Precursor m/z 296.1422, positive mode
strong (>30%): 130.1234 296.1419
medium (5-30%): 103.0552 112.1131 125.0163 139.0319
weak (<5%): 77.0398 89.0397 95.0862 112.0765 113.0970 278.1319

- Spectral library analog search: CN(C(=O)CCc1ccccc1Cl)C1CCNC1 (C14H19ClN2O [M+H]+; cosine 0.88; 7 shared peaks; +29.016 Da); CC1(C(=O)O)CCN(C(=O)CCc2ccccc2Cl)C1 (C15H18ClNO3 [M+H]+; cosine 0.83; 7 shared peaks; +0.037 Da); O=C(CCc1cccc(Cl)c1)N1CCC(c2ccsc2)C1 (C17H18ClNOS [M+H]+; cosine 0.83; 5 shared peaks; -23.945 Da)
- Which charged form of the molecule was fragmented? [M+H]+
- Monoisotopic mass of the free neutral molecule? 295.1339
- Possible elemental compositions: C16H22ClNO2 (+3.4 ppm), C12H26NO3PS (-7.4 ppm), C13H26ClNO2S (-8.0 ppm), C9H19ClFN7O (+8.7 ppm); 24 CHNOPSFCl formulas within 10 ppm
- State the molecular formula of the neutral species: C16H22ClNO2
- Which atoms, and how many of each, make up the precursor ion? C16H23ClNO2+
- Interpreted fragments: 139.0319 C8H8Cl+; 130.1234 C7H16NO+; 125.0163 C7H6Cl+; 112.1131 C7H14N+; 103.0552 C8H7+
- Chemical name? 3-(3-chlorophenyl)-1-[3-(3-hydroxypropyl)pyrrolidin-1-yl]propan-1-one
- Connectivity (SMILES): O=C(CCc1cccc(Cl)c1)N1CCC(CCCO)C1
- Which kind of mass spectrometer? Bruker timsTOF Pro 2
- Which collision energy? stepped 20/40/60 eV
- CCS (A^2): 252.8
